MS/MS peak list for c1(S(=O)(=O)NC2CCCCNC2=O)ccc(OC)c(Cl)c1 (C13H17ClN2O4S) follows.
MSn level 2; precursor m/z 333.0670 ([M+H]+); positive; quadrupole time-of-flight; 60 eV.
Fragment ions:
[
125.9874 : 100.0
111.0003 : 79.7 = C6H4Cl+
84.0816 : 46.7 = C5H10N+
77.0393 : 44.5 = C6H5+
188.9782 : 24.1 = C7H6ClO2S+
157.0055 : 13.2
75.0240 : 11.6 = C6H3+
79.0185 : 10.2 = C5H3O+
107.0134 : 10.1
141.0109 : 9.4 = C7H6ClO+
97.9927 : 6.3
160.9827 : 6.2 = C6H6ClOS+
]
CCS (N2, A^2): 174.0
